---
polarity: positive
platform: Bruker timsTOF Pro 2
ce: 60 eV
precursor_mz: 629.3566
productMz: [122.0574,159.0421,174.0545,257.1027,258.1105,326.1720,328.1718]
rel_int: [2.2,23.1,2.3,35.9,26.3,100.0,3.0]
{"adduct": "[2M+Na]+", "neutral_mass": "303.1834", "formula": "C18H25NO3", "precursor_ion": "C36H50N2NaO6+", "fragments": "326.1720 C18H25NNaO3+, 258.1105 C13H17NNaO3+, 159.0421 C8H8NaO2+", "smiles": "O=C(NCc1cccc(OC)c1OC1CCCC1)C1CCC1"}
